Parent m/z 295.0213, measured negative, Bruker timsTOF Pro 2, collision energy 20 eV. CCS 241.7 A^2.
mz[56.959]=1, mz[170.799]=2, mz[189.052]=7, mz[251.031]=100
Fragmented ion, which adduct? [M-H]-
Candidate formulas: C12H12N2O3S2 (-1.2 ppm), C6H11F3N2O6S (-1.4 ppm), C12H15ClF2S2 (+4.7 ppm); 77 CHNOPSFCl formulas within 10 ppm
MolecularFormula: C12H12N2O3S2
So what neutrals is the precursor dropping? CO2 (carbon dioxide) to 251.031
Q: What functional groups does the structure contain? carboxylic acid; amide; thiophene; thiazole
Structure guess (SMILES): CCC(NC(=O)c1ccc(C(=O)O)s1)c1nccs1
